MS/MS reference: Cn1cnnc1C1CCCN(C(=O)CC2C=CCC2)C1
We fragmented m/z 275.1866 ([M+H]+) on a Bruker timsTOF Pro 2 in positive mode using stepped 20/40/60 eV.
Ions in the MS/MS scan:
strong (>30%): 138.103 [C7H12N3+] 167.129 [C8H15N4+] 275.187 [C15H23N4O+]
medium (5-30%): 97.064 [C6H9O+] 110.072 [C5H8N3+] 150.103 [C8H12N3+]
weak (<5%): 67.055 [C5H7+] 96.056 [C4H6N3+] 257.176 [C15H21N4+]
